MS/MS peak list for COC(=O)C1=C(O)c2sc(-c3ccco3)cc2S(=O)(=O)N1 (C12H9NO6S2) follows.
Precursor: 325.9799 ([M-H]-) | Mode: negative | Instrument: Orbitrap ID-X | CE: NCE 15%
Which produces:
Abundant: 201.995 293.952 | Less abundant: 174.000 325.977
